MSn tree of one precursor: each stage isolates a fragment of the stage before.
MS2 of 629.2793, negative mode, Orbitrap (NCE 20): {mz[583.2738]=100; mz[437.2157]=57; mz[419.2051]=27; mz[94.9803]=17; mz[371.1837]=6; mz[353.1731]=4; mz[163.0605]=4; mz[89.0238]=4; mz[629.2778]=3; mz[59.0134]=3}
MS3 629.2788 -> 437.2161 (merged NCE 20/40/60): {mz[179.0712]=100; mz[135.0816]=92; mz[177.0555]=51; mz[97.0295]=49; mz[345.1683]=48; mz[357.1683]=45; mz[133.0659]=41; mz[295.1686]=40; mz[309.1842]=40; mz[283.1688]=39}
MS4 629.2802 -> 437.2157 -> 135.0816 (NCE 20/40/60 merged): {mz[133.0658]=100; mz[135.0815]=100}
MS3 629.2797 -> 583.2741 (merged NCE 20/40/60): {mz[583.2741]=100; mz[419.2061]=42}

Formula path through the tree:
C30H45O14- -(C7H12O6)-> C23H33O8- -(C14H22O7)-> C9H11O-
C30H45O14- -(CH2O2)-> C29H43O12-
Fragmented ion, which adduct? [M+HCOO]-
Predicted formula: C29H44O12
Origin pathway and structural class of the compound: Terpenoids > Steroids
Structure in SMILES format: CC1OC(OC2CC(O)C3(CO)C4C(O)CC5(C)C(C6=CC(=O)OC6)CCC5(O)C4CCC3(O)C2)C(O)C(O)C1O
Identified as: ouabain
